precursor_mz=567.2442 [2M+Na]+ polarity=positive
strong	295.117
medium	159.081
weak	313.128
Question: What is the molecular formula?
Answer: C14H16N4O2
Question: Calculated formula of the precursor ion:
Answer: C28H32N8NaO4+
Question: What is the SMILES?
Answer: O=c1c(C#N)c(C)ccn1Cc1noc(CC(C)C)n1
Question: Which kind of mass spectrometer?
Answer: Bruker timsTOF Pro 2
Question: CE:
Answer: stepped 20/40/60 eV
Question: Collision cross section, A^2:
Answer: 282.6
